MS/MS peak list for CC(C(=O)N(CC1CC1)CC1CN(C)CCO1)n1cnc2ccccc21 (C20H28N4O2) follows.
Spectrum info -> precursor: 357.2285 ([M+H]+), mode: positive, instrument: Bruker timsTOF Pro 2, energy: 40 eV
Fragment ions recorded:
72.082	59
84.081	153
100.076	116
112.076	999
112.113	88
114.092	290
119.061	113
145.076	137
173.071	53
173.108	214
185.128	63
357.229	64
